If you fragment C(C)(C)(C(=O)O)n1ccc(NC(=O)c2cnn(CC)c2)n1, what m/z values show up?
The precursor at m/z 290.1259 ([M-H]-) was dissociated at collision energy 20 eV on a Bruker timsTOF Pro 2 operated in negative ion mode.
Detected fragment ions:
290.126,56.0 C13H16N5O3-
246.136,6.8 C12H16N5O-
204.089,18.4 C9H10N5O-
138.067,100.0 C6H8N3O-
107.062,3.9 C6H7N2-
Collision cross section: 166.2
